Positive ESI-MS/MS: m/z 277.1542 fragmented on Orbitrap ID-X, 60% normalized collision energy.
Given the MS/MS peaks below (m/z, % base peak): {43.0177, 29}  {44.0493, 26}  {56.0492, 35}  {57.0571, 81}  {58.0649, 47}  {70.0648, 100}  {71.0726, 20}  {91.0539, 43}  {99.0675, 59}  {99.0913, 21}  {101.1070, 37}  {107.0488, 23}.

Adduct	[M+H]+
Fragments	101.1070 C5H13N2+; 99.0675 C5H9NO+; 91.0539 C7H7+; 70.0648 C4H8N+; 58.0649 C3H8N+; 57.0571 C3H7N+; 56.0492 C3H6N+; 43.0177 C2H3O+
Formula	C15H20N2O3
Groups	amide; ketone; tertiary amine; benzene ring; piperazine
Smiles	CC(=O)c1ccc(OCC(=O)N2CCN(C)CC2)cc1
